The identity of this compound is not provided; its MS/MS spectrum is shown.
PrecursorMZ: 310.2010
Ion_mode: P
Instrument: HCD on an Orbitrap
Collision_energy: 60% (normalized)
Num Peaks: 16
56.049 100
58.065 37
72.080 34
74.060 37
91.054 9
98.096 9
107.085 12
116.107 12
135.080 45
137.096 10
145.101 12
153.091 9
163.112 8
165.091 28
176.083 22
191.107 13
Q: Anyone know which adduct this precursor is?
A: [M+H]+
Q: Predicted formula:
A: C17H27NO4
Q: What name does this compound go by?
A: Metipranolol
Q: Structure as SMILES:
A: CC(=O)Oc1c(C)cc(OCC(O)CNC(C)C)c(C)c1C
